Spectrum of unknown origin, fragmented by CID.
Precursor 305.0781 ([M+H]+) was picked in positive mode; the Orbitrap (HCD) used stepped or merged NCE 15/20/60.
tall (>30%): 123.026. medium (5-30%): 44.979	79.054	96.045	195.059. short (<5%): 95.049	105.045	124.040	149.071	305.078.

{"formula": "C15H16N2OS2", "smiles": "O=C(c1ccccn1)N1CCSC(c2cccs2)CC1"}
